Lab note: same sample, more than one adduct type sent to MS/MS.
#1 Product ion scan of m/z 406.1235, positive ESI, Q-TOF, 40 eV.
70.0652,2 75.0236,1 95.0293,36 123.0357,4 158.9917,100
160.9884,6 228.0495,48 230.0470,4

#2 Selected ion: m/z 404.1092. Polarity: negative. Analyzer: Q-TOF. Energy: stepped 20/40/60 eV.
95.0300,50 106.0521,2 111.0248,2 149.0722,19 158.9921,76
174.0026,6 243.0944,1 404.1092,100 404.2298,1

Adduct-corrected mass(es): 405.1162 from 406.1235 as [M+H]+, 405.1165 from 404.1092 as [M-H]-.
Question: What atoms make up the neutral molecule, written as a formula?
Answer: C19H20FN3O4S
Question: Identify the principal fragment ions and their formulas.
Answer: from the [M-H]- precursor, 174.0026 C6H5FNO2S-; 158.9921 C6H4FO2S-; 149.0722 C8H9N2O-; 95.0300 C6H4F-
Question: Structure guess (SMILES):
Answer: c1cc(F)ccc1S(=O)(=O)N1CCCC1C(=O)Nc1ccc(NC(C)=O)cc1
Question: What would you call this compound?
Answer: N-(4-acetamidophenyl)-1-(4-fluorobenzenesulfonyl)pyrrolidine-2-carboxamide
